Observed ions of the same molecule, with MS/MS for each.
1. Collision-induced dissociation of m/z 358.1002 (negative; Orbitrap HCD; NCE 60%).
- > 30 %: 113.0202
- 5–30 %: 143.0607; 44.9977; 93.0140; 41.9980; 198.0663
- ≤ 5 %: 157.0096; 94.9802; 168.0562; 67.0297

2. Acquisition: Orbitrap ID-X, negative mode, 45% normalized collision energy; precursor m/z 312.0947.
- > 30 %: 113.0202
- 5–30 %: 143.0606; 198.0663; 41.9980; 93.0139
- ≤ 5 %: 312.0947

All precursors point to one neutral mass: 313.1020 from 358.1002 as [M+HCOO]-, 313.1020 from 312.0947 as [M-H]-.
Based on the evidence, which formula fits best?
C17H13F2N3O
For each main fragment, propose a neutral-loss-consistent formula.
from the [M+HCOO]- precursor, 198.0663 C11H8N3O-; 143.0607 C9H7N2-; 113.0202 C6H3F2-; 93.0140 C6H2F-; 41.9980 CNO-
What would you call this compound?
3,4-DIFLUORO-N-{[4-(1H-IMIDAZOL-1-YL)PHENYL]METHYL}BENZAMIDE
Annotation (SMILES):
O=C(NCc1ccc(-n2ccnc2)cc1)c1ccc(F)c(F)c1
